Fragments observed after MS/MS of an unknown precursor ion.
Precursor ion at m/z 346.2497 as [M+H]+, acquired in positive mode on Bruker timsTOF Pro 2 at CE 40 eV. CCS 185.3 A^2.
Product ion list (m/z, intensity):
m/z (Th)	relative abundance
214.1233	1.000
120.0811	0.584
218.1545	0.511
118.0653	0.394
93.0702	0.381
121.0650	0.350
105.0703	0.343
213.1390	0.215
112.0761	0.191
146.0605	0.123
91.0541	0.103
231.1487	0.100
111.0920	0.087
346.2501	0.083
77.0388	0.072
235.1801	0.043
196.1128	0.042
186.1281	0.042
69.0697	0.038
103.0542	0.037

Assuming [M+H]+, what neutral mass results? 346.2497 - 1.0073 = 345.2424 Da.
14 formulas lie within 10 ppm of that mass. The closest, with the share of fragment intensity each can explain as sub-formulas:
C20H31N3O2 +2.3 ppm, 96%
C15H32ClN7 +4.8 ppm, 46%
C13H28FN9O +6.8 ppm, 87%
C25H31N -9.3 ppm, 44%
C20H31N3O2 accounts for the largest share of fragment intensity and is selected (+2.3 ppm, RDBE 7).
Taking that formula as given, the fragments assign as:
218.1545 C14H20NO+, loss of C6H12N2O
214.1233 C14H16NO+, loss of C6H16N2O
213.1390 C14H17N2+, loss of C6H15NO2
120.0811 C8H10N+, loss of C12H22N2O2
118.0653 C8H8N+, loss of C12H24N2O2
105.0703 C8H9+, loss of C12H23N3O2
93.0702 C7H9+, loss of C13H23N3O2
Substructures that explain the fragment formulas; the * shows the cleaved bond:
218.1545 *Cc1ccccc1CN1CC(C)OC(C)C1
214.1233 *Cc1ccccc1CNC(=O)C1CCC(*)C1
120.0811 *Cc1ccccc1CN*
118.0653 *Cc1ccccc1CN*
Conclusion: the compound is CC1CN(Cc2ccccc2CNC(=O)C2CCC(N)C2)CC(C)O1, formula C20H31N3O2.
Caveat: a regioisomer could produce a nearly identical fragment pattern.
